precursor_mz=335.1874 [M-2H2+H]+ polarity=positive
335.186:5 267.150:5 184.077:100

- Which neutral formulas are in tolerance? C17H35FOS2 (+0.3 ppm), C20H26N4O (+2.3 ppm), C18H31N2O2P (-2.6 ppm), C16H31FO6 (+2.8 ppm), C14H31ClN4O3 (+8.7 ppm); 24 CHNOPSFCl formulas within 10 ppm
- Formula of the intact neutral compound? C20H26N4O
- Top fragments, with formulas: 267.150 C17H19N2O+, 184.077 C12H10NO+
- Any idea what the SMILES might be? Cc1cccc(C2(C(=O)N3CCN(C)C(c4nccn4C)C3)CC2)c1
- Which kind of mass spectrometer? Bruker timsTOF Pro 2
- Collision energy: 20 eV
- CCS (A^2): 183.9
